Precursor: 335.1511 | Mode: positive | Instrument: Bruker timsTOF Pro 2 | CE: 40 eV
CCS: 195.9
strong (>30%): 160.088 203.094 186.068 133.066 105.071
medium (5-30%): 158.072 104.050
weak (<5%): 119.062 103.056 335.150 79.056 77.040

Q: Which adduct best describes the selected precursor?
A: [M+H]+
Q: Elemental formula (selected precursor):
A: C19H19N4O2+
Q: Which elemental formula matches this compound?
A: C19H18N4O2
Q: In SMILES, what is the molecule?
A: c1ccc2c(c1)C(NC(=O)c1ccc(-c3ncn(C)n3)cc1)CCO2
